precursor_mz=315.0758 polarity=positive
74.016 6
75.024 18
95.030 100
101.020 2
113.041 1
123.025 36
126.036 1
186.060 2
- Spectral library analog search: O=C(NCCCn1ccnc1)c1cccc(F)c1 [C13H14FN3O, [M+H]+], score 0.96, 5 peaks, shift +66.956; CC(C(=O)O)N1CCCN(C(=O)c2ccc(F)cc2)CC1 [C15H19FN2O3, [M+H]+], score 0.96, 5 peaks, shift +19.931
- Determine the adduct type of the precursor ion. [M+H]+
- Which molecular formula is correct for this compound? C14H10F4N2O2
- Report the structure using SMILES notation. O=C(Nc1cccn(CC(F)(F)F)c1=O)c1ccc(F)cc1
- Instrument: Bruker timsTOF Pro 2
- Collision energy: 60 eV
- CCS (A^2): 162.8
